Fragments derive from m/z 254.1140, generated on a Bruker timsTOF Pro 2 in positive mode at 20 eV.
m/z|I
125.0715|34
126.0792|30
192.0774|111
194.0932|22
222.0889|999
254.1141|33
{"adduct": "[M+H]+", "formula": "C11H15N3O4", "fragments": "222.0889 C10H12N3O3+; 192.0774 C9H10N3O2+; 125.0715 C6H9N2O+", "smiles": "COCCN1CCN(C(=O)c2ccon2)CC1=O"}
